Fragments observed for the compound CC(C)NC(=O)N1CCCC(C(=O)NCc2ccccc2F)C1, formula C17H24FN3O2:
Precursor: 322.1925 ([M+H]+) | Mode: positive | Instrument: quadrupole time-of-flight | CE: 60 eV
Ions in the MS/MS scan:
strong (>30%): 84.081 [C5H10N+] 109.046 [C7H6F+]
medium (5-30%): 83.030 122.024
weak (<5%): 94.030 112.077 [C6H10NO+]
CCS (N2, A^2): 177.1
